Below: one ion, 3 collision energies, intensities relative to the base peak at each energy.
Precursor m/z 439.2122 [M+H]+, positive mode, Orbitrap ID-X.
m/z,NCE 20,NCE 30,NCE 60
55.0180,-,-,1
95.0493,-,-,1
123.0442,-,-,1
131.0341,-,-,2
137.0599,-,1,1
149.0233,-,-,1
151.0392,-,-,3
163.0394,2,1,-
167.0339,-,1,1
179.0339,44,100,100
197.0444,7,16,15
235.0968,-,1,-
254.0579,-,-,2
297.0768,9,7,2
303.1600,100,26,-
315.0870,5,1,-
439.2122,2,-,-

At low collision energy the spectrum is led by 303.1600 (C18H23O4+); at high energy, 179.0339 (C9H7O4+) takes over.
Question: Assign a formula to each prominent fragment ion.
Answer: 303.1600 C18H23O4+, 179.0339 C9H7O4+
Question: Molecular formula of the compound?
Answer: C26H30O6
Question: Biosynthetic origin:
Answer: Shikimates and Phenylpropanoids / Flavonoids / Flavanones
Question: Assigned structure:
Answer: C=C(C)C(CC=C(C)C)Cc1c(O)cc(OC)c2c1OC(c1ccc(O)cc1O)CC2=O
Question: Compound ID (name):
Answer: Kurarinone
Question: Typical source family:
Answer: Fabaceae
